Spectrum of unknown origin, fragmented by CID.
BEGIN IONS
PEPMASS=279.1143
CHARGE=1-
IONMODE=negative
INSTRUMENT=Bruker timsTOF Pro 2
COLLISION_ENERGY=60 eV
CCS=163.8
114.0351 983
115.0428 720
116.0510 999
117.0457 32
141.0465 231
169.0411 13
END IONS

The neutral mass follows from [M-H]- as 279.1143 + 1.0073 = 280.1216 Da.
24 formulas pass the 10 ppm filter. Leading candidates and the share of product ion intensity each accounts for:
C10H16N8S -1.0 ppm, 100%
C17H16N2O2 +1.4 ppm, 100%
C14H17FN2O3 -2.7 ppm, 100%
C12H17ClN6 +4.5 ppm, 100%
Fragments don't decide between C17H16N2O2 and C10H16N8S here. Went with C17H16N2O2 (+1.4 ppm, RDBE 11).
Proposed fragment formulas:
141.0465 C9H5N2-, loss of C8H10O2
116.0510 C8H6N-, loss of C9H9NO2
115.0428 C8H5N-, loss of C9H10NO2
114.0351 C8H4N-, loss of C9H11NO2
These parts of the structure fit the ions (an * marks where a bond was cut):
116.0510 *c1ccc2cc[nH]c2c1
115.0428 *c1ccc2cc[nH]c2c1
114.0351 *c1ccc2cc[nH]c2c1
So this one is N-{[3-(hydroxymethyl)phenyl]methyl}-1H-indole-6-carboxamide, C17H16N2O2, with SMILES O=C(NCc1cccc(CO)c1)c1ccc2cc[nH]c2c1.
